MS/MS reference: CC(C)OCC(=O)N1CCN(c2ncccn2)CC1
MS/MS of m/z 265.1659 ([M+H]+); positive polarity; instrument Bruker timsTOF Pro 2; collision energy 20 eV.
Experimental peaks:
       mass  norm. int.
    102.055           4
    122.072           7
    165.114          21
    223.120         100
    265.167           6
